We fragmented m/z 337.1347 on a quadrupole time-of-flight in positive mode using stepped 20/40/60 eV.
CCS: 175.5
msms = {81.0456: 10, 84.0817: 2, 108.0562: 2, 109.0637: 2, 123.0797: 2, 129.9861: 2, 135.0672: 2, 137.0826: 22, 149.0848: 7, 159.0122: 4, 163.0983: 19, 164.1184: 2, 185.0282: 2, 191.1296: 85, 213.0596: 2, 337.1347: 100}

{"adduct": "[M+H]+", "formula": "C15H18ClFN6", "groups": "aniline nitrogen, pyridine, pyrrolidine, pyrimidine, aryl fluoride, aryl chloride", "name": "6-(2-{[(5-chloro-3-fluoropyridin-2-yl)amino]methyl}pyrrolidin-1-yl)-N-methylpyrimidin-4-amine", "smiles": "CNc1cc(N2CCCC2CNc2ncc(Cl)cc2F)ncn1"}
